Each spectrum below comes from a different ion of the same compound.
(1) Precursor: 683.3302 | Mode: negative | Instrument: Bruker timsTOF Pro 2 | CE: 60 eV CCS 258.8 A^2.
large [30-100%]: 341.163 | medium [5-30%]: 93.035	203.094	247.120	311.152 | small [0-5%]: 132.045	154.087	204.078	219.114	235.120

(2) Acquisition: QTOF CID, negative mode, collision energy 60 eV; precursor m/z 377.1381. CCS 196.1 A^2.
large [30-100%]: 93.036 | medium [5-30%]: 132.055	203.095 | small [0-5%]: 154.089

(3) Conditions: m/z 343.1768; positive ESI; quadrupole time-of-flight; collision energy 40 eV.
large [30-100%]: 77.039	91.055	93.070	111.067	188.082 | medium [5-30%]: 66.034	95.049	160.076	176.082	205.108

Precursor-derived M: 342.1687 from 683.3302 as [2M-H]-, 342.1687 from 377.1381 as [M+Cl]-, 342.1695 from 343.1768 as [M+H]+.
Q: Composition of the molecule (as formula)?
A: C18H22N4O3
Q: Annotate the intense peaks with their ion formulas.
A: from the [M+H]+ precursor, 188.082 C10H10N3O+; 111.067 C4H7N4+; 93.070 C7H9+; 91.055 C7H7+; 77.039 C6H5+
Q: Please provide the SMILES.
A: O=C(NCc1nc(COc2ccccc2)n[nH]1)C1CC12CCOCC2
Q: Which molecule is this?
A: N-{[3-(phenoxymethyl)-1H-1,2,4-triazol-5-yl]methyl}-6-oxaspiro[2.5]octane-1-carboxamide
